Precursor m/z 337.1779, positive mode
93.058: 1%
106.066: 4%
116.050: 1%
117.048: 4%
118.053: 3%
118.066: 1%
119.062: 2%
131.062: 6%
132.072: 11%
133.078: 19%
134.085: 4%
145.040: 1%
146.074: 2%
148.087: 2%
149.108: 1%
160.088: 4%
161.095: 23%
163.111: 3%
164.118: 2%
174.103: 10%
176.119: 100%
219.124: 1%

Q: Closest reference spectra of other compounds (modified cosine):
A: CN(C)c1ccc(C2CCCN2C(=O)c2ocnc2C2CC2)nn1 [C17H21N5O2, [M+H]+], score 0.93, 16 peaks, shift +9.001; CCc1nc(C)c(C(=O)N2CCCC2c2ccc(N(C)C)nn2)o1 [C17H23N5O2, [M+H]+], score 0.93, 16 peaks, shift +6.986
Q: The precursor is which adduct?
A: [M+H]+
Q: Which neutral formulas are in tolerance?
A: C15H29FN2OS2 (+0.3 ppm), C20H23F3O (+1.6 ppm), C18H20N6O (+2.3 ppm); 39 CHNOPSFCl formulas within 10 ppm
Q: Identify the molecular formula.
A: C18H20N6O
Q: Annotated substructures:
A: amide; nitrile; pyridine; pyrrolidine
Q: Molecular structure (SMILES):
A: Cc1cc(C(=O)N2CCCC2c2ccc(N(C)C)nn2)ncc1C#N
Q: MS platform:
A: Bruker timsTOF Pro 2
Q: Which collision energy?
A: 40 eV
Q: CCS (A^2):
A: 186.3
